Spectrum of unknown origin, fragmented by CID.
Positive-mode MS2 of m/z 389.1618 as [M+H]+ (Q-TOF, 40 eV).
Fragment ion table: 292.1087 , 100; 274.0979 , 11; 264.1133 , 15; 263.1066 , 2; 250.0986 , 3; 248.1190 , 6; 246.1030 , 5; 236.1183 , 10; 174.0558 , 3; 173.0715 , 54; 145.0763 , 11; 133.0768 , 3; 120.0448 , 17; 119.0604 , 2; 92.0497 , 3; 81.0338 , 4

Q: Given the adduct [M+H]+, what is the neutral mass? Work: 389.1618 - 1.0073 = 388.1545 Da.
A 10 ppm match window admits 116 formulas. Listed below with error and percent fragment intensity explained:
C20H25N2O4P -1.7 ppm, 100%
C21H25ClN2O3 -2.2 ppm, 99%
C13H22FN8O3P +2.2 ppm, 95%
C22H20N4O3 +2.5 ppm, 100%
Rather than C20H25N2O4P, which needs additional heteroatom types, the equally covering C22H20N4O3 is selected (+2.5 ppm, RDBE 15).
Peak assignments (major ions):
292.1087 C17H14N3O2+, loss of C5H7NO
274.0979 C17H12N3O+, loss of C5H9NO2
264.1133 C16H14N3O+, loss of C6H7NO2
248.1190 C16H14N3+, loss of C6H7NO3
246.1030 C16H12N3+, loss of C6H9NO3
236.1183 C15H14N3+, loss of C7H7NO3
173.0715 C10H9N2O+, loss of C12H12N2O2
145.0763 C9H9N2+, loss of C13H12N2O3
120.0448 C7H6NO+, loss of C15H15N3O2
Assigned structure c1(NCc2cc(=O)n3cc(C)ccc3n2)ccccc1C(=O)NCc1ccco1; molecular formula C22H20N4O3.
